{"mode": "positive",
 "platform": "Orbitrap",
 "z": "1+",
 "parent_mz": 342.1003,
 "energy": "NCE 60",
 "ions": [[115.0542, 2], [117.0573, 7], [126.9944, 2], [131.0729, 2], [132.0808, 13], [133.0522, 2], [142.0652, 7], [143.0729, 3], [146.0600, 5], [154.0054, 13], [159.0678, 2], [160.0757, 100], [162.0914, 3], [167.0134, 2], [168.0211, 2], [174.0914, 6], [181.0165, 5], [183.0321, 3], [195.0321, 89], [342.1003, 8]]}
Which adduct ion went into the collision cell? [M+H]+. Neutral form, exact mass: 341.0931. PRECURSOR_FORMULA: C18H17ClN3O2+. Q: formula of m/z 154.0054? C7H5ClNO+. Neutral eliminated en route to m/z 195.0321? C9H9NO. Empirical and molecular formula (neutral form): C18H16ClN3O2. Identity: 11-(6-chloro-1,3-benzoxazol-2-yl)-7,11-diazatricyclo[7.3.1.0^{2,7}]trideca-2,4-dien-6-one. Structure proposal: O=c1cccc2n1CC1CC2CN(c2nc3ccc(Cl)cc3o2)C1.
